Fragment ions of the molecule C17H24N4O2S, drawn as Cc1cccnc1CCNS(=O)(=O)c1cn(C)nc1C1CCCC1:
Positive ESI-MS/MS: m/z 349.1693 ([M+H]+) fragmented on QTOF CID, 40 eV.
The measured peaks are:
92.0501 66 C6H6N+
106.0656 57 C7H8N+
107.0734 229 C7H9N+
120.0812 511 C8H10N+
133.0766 131 C8H9N2+
135.0921 888 C8H11N2+
136.0219 57
141.0486 192 C6H9N2S+
148.0220 95
151.0330 160 C7H7N2S+
151.1234 221 C9H15N2+
153.0487 144 C7H9N2S+
167.0641 57 C8H11N2S+
177.0485 184
195.0593 33 C9H11N2OS+
199.0540 999
